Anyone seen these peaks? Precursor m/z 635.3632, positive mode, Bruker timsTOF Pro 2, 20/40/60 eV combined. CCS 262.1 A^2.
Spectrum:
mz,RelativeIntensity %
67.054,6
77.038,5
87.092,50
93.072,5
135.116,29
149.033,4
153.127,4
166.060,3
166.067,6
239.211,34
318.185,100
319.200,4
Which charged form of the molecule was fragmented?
[2M+H]+
Molecular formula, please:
C14H27N3O3S
Functional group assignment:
amide, sulfonamide, piperazine
2D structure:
NS(=O)(=O)N1CCN(C(=O)CCCC2CCCCC2)CC1
